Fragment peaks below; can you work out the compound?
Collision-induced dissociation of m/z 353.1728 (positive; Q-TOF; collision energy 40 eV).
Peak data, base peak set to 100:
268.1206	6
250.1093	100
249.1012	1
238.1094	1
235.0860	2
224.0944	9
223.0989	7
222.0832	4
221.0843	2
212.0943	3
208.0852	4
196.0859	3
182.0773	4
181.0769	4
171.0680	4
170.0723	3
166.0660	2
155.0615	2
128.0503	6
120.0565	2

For [M+H]+ the neutral molecule weighs 353.1728 - 1.0073 = 352.1655.
Against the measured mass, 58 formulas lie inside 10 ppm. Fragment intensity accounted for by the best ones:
C18H20N6O2 +2.1 ppm, 93%
C10H24N8O4S +4.0 ppm, 85%
C17H24N2O6 +5.9 ppm, 87%
Most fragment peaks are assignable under C18H20N6O2, so it is kept (+2.1 ppm, RDBE 12).
Can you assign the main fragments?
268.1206 C14H14N5O+, loss of C4H7NO
250.1093 C14H12N5+, loss of C4H9NO2
224.0944 C12H10N5+, loss of C6H11NO2
223.0989 C13H11N4+, loss of C5H10N2O2
212.0943 C11H10N5+, loss of C7H11NO2
Substructure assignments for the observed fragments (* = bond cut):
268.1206 *OC1CN(c2cc(-c3ccccc3)nc3ncnn23)C1
250.1093 *C1CN(c2cc(-c3ccccc3)nc3ncnn23)C1
212.0943 *N(*)c1cc(-c2ccccc2)nc2ncnn12
Final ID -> CC(C)NC(=O)OC1CN(c2cc(-c3ccccc3)nc3ncnn23)C1 | C18H20N6O2
